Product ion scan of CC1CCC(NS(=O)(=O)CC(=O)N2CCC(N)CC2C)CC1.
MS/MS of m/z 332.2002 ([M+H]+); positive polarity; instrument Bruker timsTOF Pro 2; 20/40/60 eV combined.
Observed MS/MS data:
98.0972 28 C6H12N+
114.1283 11 C7H16N+
139.1238 7 C8H15N2+
201.0704 25 C8H13N2O2S+
202.0553 29 C8H12NO3S+
219.0807 87 C8H15N2O3S+
236.1070 27 C8H18N3O3S+
332.2009 100 C15H30N3O3S+
Ion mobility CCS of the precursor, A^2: 183.1
